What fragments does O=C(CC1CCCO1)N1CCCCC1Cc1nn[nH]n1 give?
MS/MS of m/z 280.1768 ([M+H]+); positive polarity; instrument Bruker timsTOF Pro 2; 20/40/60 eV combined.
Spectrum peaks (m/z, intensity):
{"peak_mz": [84.0817,98.0968,140.1172,166.0987,168.1251,210.1497,235.1447,280.1778], "I": [65,10,100,14,85,30,11,42], "annotation": ["C5H10N+","C6H12N+","","","C7H14N5+","C12H20NO2+","","C13H22N5O2+"]}
Collision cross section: 160.6
